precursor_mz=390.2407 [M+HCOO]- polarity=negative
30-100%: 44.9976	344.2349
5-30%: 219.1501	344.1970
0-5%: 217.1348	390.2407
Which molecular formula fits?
C20H31N3O2
Annotated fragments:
344.2349 C20H30N3O2-; 219.1501 C13H19N2O-
Observed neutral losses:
CH2O2 (formic acid from the adduct) to 344.2349
Structure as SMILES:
CCCN(CCC)C(=O)c1ccc(NC(=O)NC2CCCCC2)cc1
Name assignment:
4-{[(cyclohexylamino)carbonyl]amino}-N,N-dipropylbenzamide
Instrument:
Orbitrap ID-X
Which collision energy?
NCE 15
